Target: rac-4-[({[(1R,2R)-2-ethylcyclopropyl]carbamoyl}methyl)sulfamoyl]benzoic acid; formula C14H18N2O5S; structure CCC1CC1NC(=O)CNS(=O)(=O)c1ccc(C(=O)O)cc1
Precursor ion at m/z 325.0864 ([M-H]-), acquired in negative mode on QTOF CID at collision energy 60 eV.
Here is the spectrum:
BEGIN PEAKS
'92.0505' '100' (C6H6N-)
'156.0128' '73' (C6H6NO2S-)
'77.0397' '26' (C6H5-)
'141.0016' '25' (C6H5O2S-)
'93.0339' '19' (C6H5O-)
'121.0301' '17' (C7H5O2-)
'79.9814' '11' (H2NO2S-)
'78.9726' '9' (HNO2S-)
'137.0247' '6'
'140.9953' '4'
'84.0803' '3' (C5H10N-)
'181.0083' '3' (C7H5N2O2S-)
END PEAKS
Collision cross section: 174.4
